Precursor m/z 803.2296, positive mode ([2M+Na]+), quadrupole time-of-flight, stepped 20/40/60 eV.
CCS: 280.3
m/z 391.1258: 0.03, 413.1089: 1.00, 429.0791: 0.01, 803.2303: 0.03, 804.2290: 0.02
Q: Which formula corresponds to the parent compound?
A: C20H17F3N2O3
